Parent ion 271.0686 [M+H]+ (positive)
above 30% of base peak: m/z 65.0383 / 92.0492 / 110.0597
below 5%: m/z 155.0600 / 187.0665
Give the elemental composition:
C12H9F3N2O2
What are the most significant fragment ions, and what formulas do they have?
92.0492 C6H6N+
Proposed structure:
O=C(O)c1cn(Cc2ccccn2)cc1C(F)(F)F
Instrument:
Orbitrap ID-X
Collision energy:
NCE 60%
